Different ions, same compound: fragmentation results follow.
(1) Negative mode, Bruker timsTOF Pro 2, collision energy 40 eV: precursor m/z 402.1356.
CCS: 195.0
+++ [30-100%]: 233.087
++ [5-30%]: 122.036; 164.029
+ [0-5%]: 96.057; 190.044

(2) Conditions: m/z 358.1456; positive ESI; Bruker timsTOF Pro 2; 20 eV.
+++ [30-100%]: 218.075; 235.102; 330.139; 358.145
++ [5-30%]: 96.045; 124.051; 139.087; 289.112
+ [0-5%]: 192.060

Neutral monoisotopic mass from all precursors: 357.1374 from 402.1356 as [M+HCOO]-, 357.1383 from 358.1456 as [M+H]+.
formula	C16H19N7OS
fragments	from the [M+H]+ precursor, 235.102 C11H15N4S+, 218.075 C11H12N3S+, 192.060 C9H10N3S+, 124.051 C5H6N3O+, 96.045 C5H6NO+
smiles	Cc1cc2c(N3CCN(C(=O)Cc4cnnn4C)CC3)ncnc2s1
